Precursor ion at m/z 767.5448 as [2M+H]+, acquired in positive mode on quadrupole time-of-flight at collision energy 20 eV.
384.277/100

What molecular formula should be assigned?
C22H33N5O
Give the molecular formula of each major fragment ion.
384.277 C22H34N5O+
